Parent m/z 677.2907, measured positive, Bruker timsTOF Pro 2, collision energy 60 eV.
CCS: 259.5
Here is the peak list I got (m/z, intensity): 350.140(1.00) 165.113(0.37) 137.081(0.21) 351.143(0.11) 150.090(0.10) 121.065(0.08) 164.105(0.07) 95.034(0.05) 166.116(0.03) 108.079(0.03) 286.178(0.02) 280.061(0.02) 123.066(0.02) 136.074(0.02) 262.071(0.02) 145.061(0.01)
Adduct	[2M+Na]+
Formula	C16H25NO4S
Fragments	350.140 C16H25NNaO4S+, 150.090 C7H13NNaO+, 121.065 C8H9O+
Groups	amide, sulfone, methoxy, benzene ring
Smiles	CCC(C)(C)NC(=O)C(C)S(=O)(=O)Cc1cccc(OC)c1
Name	2-[(3-methoxyphenyl)methanesulfonyl]-N-(2-methylbutan-2-yl)propanamide
